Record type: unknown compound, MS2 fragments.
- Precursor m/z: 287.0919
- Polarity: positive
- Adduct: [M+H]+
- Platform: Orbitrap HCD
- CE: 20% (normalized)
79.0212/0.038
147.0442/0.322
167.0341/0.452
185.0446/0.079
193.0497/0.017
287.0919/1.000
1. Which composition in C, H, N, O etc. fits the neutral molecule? C16H14O5
2. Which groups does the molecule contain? ketone; phenol; methoxy; benzene ring
3. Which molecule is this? Sakuranetin
4. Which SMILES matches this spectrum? COc1cc(O)c2c(c1)OC(c1ccc(O)cc1)CC2=O
